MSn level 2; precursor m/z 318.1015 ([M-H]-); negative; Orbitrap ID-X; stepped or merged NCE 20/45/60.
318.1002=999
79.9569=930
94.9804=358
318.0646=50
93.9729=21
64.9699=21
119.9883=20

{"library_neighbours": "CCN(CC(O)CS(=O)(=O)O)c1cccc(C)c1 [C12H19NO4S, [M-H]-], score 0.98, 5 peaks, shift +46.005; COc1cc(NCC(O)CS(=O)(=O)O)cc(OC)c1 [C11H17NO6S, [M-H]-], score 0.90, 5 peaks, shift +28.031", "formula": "C13H21NO6S", "smiles": "COc1cc(OC)cc(N(CC)CC(O)CS(=O)(=O)O)c1", "name": "DAOS"}
